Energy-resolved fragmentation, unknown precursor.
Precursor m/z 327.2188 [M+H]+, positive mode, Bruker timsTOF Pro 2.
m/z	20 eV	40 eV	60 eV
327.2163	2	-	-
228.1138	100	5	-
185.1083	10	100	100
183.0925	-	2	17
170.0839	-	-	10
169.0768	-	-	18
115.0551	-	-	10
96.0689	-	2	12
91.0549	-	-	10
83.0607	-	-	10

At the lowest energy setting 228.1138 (C13H14N3O+) is the base peak; at the highest, 185.1083 (C12H13N2+) is.
{"fragments": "228.1138 C13H14N3O+; 185.1083 C12H13N2+; 183.0925 C12H11N2+; 170.0839 C11H10N2+; 169.0768 C11H9N2+; 96.0689 C5H8N2+; 91.0549 C7H7+; 83.0607 C4H7N2+", "formula": "C19H26N4O", "smiles": "CN(CC1CCC1)C(=O)NC(Cc1nccn1C)c1ccccc1"}
